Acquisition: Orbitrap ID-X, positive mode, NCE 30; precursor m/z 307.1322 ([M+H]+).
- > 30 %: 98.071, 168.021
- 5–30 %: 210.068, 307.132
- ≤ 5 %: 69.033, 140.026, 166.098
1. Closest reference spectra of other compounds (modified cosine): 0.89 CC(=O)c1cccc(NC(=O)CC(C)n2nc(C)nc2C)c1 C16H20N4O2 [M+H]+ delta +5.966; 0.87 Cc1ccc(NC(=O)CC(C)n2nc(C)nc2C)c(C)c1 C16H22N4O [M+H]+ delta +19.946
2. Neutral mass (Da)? 306.1247
3. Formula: C15H19ClN4O
4. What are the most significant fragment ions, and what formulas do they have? 210.068 C11H13ClNO+, 168.021 C8H7ClNO+, 166.098 C8H12N3O+, 98.071 C4H8N3+
5. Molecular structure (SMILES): Cc1nc(C)n(C(C)CC(=O)Nc2cc(Cl)ccc2C)n1
6. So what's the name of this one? N-(5-chloro-2-methylphenyl)-3-(3,5-dimethyl-1H-1,2,4-triazol-1-yl)butanamide
